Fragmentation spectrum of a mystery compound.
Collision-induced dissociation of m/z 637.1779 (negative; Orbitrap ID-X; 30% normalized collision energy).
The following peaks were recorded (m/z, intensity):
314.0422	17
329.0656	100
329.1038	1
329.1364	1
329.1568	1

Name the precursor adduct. [M-H]-. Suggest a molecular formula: C29H34O16. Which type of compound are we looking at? Phenylpropanoids and polyketides / Flavonoids. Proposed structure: c1c(OC)cc2oc(-c3ccc(OC)c(O)c3)c(OC3OC(COC4OC(C)C(O)C(O)C4O)C(O)C(O)C3O)c(=O)c2c1O. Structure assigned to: Ombuoside.
